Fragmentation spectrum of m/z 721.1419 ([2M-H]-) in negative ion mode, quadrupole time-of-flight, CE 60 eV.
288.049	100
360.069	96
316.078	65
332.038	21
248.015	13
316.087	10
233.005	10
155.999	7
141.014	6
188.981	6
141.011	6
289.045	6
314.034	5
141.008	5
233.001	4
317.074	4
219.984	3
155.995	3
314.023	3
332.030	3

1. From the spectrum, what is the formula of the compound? C15H20ClNO5S
2. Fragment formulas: 316.078 C14H19ClNO3S-; 248.015 C9H11ClNO3S-; 219.984 C7H7ClNO3S-; 141.011 C7H6ClO-
3. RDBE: 6
4. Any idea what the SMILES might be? CCOc1cc(C)c(Cl)cc1S(=O)(=O)N1CCC(C(=O)O)CC1
